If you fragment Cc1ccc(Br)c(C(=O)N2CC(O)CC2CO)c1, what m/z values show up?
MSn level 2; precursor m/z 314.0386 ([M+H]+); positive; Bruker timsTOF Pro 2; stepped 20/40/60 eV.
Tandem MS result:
196.9605[1.000] <C8H6BrO+>
168.9653[0.414] <C7H6Br+>
90.0471[0.248] <C7H6+>
314.0394[0.187] <C13H17BrNO3+>
100.0758[0.113] <C5H10NO+>
89.0392[0.105] <C7H5+>
108.0599[0.024]
Ion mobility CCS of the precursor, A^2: 158.7
